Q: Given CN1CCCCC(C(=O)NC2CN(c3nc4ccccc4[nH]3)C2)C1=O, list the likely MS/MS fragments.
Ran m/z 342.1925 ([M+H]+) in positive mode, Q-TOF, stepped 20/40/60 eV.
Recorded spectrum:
strong (>30%): 146.072 [C8H8N3+] 215.093 [C11H11N4O+] 342.193 [C18H24N5O2+]
medium (5-30%): 119.061 [C7H7N2+] 172.087 [C10H10N3+] 189.114 [C10H13N4+]
weak (<5%): 118.053 [C7H6N2+] 132.068 [C8H8N2+]
CCS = 186.6
